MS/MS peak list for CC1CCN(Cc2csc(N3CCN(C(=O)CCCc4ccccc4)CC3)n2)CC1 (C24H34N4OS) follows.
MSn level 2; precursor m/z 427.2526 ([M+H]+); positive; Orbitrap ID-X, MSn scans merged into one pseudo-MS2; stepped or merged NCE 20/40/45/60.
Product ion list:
Dominant (over 30%): 427.252 [C24H35N4OS+],184.090 [C8H14N3S+]. Intermediate (5 to 30%): 328.148 [C18H22N3OS+],242.072,182.075 [C8H12N3S+],141.048 [C6H9N2S+],78.034 [C5H4N+],73.011.
